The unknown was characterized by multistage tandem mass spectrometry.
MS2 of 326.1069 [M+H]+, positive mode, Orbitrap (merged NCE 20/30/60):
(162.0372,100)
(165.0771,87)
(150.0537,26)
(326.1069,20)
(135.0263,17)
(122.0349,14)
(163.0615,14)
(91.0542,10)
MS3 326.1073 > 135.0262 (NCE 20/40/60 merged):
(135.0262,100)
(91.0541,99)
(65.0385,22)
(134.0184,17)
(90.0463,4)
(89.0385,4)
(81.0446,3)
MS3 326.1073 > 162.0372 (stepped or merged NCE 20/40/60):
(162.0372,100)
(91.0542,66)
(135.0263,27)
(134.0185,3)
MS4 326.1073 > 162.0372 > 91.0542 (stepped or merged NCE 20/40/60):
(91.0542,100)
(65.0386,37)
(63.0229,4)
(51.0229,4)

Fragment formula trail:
C16H16N5OS+ -(C7H8N4O)-> C9H8NS+
{"formula": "C16H15N5OS", "smiles": "s1cc(-c2ccccc2)nc1C(=O)Nc1cnc(N(C)C)nc1"}
